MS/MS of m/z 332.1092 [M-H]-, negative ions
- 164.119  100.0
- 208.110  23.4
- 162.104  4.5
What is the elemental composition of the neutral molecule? C13H20FN3O4S
Putative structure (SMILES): Cc1nc(C2CCCN(S(=O)(=O)CCCF)C2)[nH]c1C(=O)O
MS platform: Bruker timsTOF Pro 2
Which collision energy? 40 eV
CCS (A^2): 167.3
